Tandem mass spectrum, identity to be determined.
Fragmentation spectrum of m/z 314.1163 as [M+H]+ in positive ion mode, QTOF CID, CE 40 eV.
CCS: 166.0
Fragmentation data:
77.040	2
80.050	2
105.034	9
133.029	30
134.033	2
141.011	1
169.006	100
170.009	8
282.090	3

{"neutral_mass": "313.1081", "diagnostic_ions": "105.034 = benzoyl, 77.040 = phenyl", "formula": "C15H20ClNO4", "rdbe": "6", "smiles": "COCC1CC(OC)CN1Cc1cccc(C(=O)O)c1Cl"}
